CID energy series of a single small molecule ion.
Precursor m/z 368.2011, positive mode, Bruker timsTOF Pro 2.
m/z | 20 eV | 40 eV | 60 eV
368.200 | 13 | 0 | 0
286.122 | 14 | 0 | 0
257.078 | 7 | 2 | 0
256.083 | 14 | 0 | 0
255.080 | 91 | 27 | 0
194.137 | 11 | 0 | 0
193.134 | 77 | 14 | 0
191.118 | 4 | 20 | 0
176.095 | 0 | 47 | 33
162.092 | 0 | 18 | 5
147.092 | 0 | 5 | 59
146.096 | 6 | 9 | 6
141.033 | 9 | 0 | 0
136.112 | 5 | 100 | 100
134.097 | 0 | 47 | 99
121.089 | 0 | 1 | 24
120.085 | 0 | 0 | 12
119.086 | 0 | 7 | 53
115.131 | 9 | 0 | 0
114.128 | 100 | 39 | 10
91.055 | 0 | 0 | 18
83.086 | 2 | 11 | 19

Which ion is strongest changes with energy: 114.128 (C7H16N+) at the low end, 136.112 (C9H14N+) at the high end.
1. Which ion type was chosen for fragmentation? [M+H]+
2. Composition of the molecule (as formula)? C18H29N3O3S
3. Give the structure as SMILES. Cc1cc(C)c(NC(=O)CNS(=O)(=O)N(C)C2CCCCC2)c(C)c1
